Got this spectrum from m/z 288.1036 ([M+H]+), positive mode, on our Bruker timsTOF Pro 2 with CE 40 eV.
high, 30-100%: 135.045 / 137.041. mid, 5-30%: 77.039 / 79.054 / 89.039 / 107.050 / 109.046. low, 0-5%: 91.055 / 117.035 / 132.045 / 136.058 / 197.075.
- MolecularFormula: C16H14FNO3
- Functional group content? carboxylic acid; amide; benzene ring; aryl fluoride
- Structure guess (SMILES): Cc1ccc(C(=O)NCc2cccc(C(=O)O)c2)cc1F
